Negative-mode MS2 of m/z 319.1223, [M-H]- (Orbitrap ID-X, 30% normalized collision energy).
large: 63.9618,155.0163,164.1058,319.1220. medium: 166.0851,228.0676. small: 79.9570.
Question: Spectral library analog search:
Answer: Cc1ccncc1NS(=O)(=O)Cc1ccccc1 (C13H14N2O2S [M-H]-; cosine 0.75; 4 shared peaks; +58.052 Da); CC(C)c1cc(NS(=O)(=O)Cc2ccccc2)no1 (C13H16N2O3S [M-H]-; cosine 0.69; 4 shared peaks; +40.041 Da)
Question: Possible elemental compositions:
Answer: C9H23Cl2FN6O (+0.4 ppm), C10H21ClN8S (-0.8 ppm), C12H24ClF3N2S (-1.6 ppm), C15H20N4O2S (-3.5 ppm), C15H25FO2S2 (+4.9 ppm); 25 CHNOPSFCl formulas within 5 ppm
Question: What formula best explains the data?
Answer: C15H20N4O2S
Question: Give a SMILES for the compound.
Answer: Cc1nc(N(C)C)nc(C)c1NS(=O)(=O)Cc1ccccc1
